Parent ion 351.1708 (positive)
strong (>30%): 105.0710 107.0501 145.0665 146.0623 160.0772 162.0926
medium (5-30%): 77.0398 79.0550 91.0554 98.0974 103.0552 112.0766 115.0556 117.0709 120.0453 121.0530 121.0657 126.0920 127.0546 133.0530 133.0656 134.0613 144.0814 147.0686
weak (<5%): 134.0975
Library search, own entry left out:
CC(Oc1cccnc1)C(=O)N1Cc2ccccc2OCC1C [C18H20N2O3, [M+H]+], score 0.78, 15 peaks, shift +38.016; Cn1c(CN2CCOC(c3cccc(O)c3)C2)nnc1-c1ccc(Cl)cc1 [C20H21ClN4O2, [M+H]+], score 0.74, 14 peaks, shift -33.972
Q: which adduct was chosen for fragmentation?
[M+H]+
Formula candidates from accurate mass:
C21H22N2O3 (+1.4 ppm), C9H22F4N8S (+3.1 ppm), C19H27O4P (-3.3 ppm), C15H27ClN2O5 (+7.6 ppm); 56 CHNOPSFCl formulas within 10 ppm
What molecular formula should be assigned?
C21H22N2O3
Ion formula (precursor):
C21H23N2O3+
Write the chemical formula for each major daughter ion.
162.0926 C10H12NO+; 160.0772 C10H10NO+; 145.0665 C10H9O+; 107.0501 C7H7O+; 105.0710 C8H9+
Connectivity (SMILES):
CC1COc2ccccc2CN1C(=O)C(C)(C)Oc1ccc(C#N)cc1
Which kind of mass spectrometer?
Bruker timsTOF Pro 2
Energy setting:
60 eV
Collision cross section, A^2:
185.5
